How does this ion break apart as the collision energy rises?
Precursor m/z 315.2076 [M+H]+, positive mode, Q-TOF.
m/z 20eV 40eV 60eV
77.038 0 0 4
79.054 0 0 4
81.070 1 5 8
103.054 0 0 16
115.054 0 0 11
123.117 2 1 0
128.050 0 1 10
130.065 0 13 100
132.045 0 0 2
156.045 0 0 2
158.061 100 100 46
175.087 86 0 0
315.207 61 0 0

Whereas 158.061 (C10H8NO+) is the most intense fragment under gentle conditions, 130.065 (C9H8N+) prevails under harsh ones.
- Candidate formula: C19H26N2O2
- Enter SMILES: CC(CO)(NCc1cc2ccccc2nc1O)C1CCCCC1
